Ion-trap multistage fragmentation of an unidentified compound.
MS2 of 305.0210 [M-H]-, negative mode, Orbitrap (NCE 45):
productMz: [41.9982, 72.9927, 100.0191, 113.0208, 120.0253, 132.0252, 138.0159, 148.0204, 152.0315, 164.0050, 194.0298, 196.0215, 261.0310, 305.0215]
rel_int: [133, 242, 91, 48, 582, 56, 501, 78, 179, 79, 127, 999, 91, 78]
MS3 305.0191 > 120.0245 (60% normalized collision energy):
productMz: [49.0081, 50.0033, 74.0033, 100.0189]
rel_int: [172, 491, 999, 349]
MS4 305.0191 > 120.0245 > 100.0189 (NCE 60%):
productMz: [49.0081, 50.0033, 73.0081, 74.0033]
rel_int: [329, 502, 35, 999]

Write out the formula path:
C14H7F2N2O2S- -(C7H4FNO2S)-> C7H3FN- -(FH)-> C7H2N-
Q: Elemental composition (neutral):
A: C14H8F2N2O2S
Q: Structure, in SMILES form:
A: c1c(-c2ccsc2)noc1NC(=O)c1ccc(F)c(F)c1
